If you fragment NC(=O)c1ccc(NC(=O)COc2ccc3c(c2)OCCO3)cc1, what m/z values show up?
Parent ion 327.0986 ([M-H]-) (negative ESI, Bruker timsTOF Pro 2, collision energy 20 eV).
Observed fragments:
(123.009, 13) (132.045, 3) (135.055, 13) (136.041, 40) (151.040, 34) (175.050, 4) (241.060, 6) (269.092, 62)
(327.099, 100)
CCS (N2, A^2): 185.4
